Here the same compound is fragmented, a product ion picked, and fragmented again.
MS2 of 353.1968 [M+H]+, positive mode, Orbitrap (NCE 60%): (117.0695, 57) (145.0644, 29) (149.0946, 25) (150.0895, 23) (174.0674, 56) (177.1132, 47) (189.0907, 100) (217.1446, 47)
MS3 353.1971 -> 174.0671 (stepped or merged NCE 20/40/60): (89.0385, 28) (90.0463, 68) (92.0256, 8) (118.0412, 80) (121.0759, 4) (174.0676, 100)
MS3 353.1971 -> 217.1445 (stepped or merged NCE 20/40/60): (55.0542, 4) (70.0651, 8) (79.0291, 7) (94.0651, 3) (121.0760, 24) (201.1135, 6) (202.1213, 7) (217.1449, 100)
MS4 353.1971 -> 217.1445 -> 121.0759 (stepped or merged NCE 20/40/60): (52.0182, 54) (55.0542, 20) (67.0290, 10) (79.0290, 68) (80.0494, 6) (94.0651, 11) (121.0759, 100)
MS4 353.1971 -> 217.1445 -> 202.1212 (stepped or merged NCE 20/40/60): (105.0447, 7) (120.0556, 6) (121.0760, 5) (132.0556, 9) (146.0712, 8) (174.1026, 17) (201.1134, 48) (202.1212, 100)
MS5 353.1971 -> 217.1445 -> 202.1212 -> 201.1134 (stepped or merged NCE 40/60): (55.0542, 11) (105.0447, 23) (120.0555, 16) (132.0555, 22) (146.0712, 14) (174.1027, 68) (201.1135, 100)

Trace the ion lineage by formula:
C20H25N4O2+ -(C8H8O2)-> C12H17N4+ -(CH3)-> C11H14N4+ -(H)-> C11H13N4+
Q: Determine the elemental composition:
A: C20H24N4O2
Q: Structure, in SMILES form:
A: c1nc(N2CCCC2)cc(N2CCCC2c2ccc3c(c2)OCCO3)n1
